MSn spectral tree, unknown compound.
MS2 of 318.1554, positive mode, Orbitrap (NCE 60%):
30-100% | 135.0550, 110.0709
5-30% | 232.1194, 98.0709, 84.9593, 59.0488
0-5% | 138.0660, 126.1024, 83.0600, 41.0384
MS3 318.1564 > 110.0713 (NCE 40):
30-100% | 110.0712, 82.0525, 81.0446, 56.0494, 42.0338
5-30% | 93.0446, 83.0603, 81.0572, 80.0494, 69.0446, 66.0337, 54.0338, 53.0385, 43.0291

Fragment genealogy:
C15H20N5O3+ -(C10H12N2O3)-> C5H8N3+
Which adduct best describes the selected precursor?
[M+H]+
Which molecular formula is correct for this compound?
C15H19N5O3
SMILES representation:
CCOCC(=O)Nc1cc(C)nn1-c1nc(=O)c2c([nH]1)CCC2
